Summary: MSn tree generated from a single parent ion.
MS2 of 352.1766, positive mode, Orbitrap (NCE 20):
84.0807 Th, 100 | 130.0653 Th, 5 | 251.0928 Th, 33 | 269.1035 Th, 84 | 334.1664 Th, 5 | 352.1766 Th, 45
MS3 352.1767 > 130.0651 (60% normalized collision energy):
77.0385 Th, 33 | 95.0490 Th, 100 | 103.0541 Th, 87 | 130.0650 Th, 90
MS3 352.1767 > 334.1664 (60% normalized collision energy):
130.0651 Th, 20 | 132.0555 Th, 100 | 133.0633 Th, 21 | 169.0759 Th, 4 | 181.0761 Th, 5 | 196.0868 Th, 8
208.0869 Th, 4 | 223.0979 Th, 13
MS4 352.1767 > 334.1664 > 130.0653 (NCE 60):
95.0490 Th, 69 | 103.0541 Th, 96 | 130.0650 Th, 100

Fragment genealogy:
C19H22N5O2+ -(C10H14N4O2)-> C9H8N+
C19H22N5O2+ -(H2O)-> C19H20N5O+ -(C10H12N4O)-> C9H8N+
1. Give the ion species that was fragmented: [M+H]+
2. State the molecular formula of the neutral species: C19H21N5O2
3. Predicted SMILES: c12ccnn1cc(CNc1cccc(C(=O)N3CCCC(O)C3)c1)cn2
4. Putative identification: 1-{3-[({pyrazolo[1,5-a]pyrimidin-6-yl}methyl)amino]benzoyl}piperidin-3-ol
